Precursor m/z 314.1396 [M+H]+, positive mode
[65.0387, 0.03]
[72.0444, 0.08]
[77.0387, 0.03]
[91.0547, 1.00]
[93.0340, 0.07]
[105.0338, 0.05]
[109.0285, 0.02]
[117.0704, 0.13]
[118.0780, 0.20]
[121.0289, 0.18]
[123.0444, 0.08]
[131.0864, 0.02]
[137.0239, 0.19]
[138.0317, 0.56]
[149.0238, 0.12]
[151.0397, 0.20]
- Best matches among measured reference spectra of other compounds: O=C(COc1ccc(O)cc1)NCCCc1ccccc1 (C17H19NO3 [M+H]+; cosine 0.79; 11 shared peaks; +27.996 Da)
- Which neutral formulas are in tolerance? C13H22F3NO2S (0.0 ppm), C18H19NO4 (+2.9 ppm), C8H17F2N7O4 (+4.2 ppm); 35 CHNOPSFCl formulas within 10 ppm
- Formula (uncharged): C18H19NO4
- Major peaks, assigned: 151.0397 C8H7O3+; 137.0239 C7H5O3+; 121.0289 C7H5O2+; 118.0780 C9H10+; 91.0547 C7H7+
- Elucidated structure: CC(CNC(=O)COc1ccc2c(c1)OCO2)c1ccccc1
- Which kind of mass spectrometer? Bruker timsTOF Pro 2
- Collision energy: 40 eV
- Collision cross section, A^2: 176.9
